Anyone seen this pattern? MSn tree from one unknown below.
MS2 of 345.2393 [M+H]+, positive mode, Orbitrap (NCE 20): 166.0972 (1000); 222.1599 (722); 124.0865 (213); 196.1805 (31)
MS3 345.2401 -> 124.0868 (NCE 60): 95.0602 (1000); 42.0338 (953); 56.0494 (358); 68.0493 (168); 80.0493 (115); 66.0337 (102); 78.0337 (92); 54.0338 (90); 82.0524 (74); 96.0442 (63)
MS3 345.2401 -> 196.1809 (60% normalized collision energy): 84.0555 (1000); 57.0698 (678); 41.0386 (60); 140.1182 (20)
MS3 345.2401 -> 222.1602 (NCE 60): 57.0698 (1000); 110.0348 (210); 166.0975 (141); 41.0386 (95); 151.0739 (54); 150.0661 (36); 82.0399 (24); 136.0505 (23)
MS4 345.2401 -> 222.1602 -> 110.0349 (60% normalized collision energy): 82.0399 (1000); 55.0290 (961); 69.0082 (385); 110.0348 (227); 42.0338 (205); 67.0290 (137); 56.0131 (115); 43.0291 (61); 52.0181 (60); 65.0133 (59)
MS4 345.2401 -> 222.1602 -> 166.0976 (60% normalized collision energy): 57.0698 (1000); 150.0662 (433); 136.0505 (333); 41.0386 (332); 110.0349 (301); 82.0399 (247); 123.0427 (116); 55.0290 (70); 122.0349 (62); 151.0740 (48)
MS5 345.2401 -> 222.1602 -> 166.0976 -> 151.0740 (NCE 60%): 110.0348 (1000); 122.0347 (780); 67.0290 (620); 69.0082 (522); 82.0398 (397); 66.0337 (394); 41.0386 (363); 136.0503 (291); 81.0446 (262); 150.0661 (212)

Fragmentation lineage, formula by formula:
C18H29N6O+ -(C12H19N3O)-> C6H10N3+
C18H29N6O+ -(C7H7N3O)-> C11H22N3+
C18H29N6O+ -(C6H9N3)-> C12H20N3O+ -(C4H8)-> C8H12N3O+ -(CH3)-> C7H9N3O+
{"formula": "C18H28N6O", "smiles": "Cc1nccc(CNC(=O)Nc2cc(C(C)(C)C)nn2C(C)(C)C)n1"}
